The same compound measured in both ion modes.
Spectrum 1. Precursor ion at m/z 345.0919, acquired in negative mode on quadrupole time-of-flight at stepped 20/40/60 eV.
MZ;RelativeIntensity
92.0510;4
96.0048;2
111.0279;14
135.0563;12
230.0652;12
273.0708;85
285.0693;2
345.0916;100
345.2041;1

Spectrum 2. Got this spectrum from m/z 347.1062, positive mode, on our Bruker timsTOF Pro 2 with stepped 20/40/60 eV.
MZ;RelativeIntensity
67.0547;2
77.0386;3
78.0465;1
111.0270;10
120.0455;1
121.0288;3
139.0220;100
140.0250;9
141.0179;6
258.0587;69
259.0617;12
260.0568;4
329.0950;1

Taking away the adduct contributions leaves 346.0992 from 345.0919 as [M-H]-; 346.0989 from 347.1062 as [M+H]+.
Question: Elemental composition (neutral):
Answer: C17H18N2O4S
Question: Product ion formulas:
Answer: from the [M+H]+ precursor, 258.0587 C14H12NO2S+; 139.0220 C7H7OS+; 111.0270 C6H7S+
Question: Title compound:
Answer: 3-{[4-(2,5-dimethylthiophene-3-amido)phenyl]formamido}propanoic acid
Question: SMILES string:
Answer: Cc1cc(C(=O)Nc2ccc(C(=O)NCCC(=O)O)cc2)c(C)s1
